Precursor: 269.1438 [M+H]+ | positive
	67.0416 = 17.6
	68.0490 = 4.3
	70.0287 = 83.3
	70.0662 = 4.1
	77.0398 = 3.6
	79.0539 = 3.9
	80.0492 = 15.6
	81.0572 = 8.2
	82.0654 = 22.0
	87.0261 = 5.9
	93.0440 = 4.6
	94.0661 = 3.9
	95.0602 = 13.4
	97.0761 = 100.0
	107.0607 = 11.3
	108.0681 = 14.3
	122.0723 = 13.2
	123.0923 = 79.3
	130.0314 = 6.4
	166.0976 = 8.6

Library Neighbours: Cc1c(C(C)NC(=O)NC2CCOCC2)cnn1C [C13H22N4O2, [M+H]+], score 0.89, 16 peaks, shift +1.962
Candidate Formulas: C9H21FN4O2S (-1.5 ppm), C7H15F3N8 (-2.4 ppm), C12H20N4OS (+2.8 ppm), C10H22FN2O3P (+4.9 ppm), C8H20N4O6 (-6.6 ppm); 17 CHNOPSFCl formulas within 10 ppm
Formula: C12H20N4OS
Groups: urea; thioether; pyrazole
Smiles: Cc1nn(C)cc1C(C)NC(=O)N1CCSCC1
Instrument: Bruker timsTOF Pro 2
Collision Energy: 60 eV
Ccs: 167.6
